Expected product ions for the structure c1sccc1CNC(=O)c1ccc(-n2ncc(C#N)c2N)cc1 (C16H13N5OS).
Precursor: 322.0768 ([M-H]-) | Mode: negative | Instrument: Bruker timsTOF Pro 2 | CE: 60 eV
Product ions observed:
{"mass": [64.0074, 90.0104, 116.0380, 117.0447, 182.0593], "height": [11, 100, 5, 5, 2], "ann": ["C3N2-", "C4N3-", "", "", ""]}
CCS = 182.4
